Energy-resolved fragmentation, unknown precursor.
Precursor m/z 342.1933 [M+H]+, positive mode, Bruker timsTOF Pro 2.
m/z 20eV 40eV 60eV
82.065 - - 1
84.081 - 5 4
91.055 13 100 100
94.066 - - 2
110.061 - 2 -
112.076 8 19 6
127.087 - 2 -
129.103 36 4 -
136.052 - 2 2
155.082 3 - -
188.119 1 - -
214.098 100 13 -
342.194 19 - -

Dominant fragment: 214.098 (C12H12N3O+) at low energy, 91.055 (C7H7+) at high energy.
Fragment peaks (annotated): 214.098 C12H12N3O+, 129.103 C6H13N2O+, 112.076 C6H10NO+, 91.055 C7H7+. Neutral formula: C18H23N5O2. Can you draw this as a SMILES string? Cc1cc(NC(=O)N2CCC(C(N)=O)CC2)n(Cc2ccccc2)n1.
